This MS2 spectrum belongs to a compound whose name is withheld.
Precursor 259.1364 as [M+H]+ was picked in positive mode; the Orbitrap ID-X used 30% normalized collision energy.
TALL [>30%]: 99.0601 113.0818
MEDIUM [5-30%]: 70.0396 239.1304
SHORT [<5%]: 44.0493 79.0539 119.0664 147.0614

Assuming [M+H]+, what neutral mass results? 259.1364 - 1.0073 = 258.1291 Da.
My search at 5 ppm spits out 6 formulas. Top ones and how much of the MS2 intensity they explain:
C11H16F2N4O -0.4 ppm, 100%
C13H22O3S +0.6 ppm, 2%
C13H20ClFN2 -3.0 ppm, 30%
C14H15FN4 +4.1 ppm, 92%
C8H17F3N4O2 -4.8 ppm, 9%
The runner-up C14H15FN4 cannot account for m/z 119.0664, which C11H16F2N4O explains as C6H9F2+.
C11H16F2N4O accounts for the largest share of fragment intensity and is selected (-0.4 ppm, RDBE 5).
Interpretation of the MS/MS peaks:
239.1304 C11H16FN4O+, loss of hydrogen fluoride (FH)
113.0818 C4H9N4+, loss of C7H8F2O
99.0601 C6H8F+, loss of C5H9FN4O
79.0539 C6H7+, loss of C5H10F2N4O
70.0396 C2H4N3+, loss of C9H13F2NO
Bond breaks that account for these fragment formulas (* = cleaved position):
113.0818 *N(C)Cc1ncn[nH]1
70.0396 *c1ncn[nH]1
Identity: 4,4-difluoro-N-methyl-N-[(4H-1,2,4-triazol-3-yl)methyl]cyclohexane-1-carboxamide, C11H16F2N4O, structure CN(Cc1ncn[nH]1)C(=O)C1CCC(F)(F)CC1.
